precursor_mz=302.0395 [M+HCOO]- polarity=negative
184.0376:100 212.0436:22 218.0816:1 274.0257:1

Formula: C10H6F3N3O2
Smiles: O=C(O)c1cn(-c2cccc(C(F)(F)F)c2)nn1
Instrument: Orbitrap ID-X
Collision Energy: NCE 15
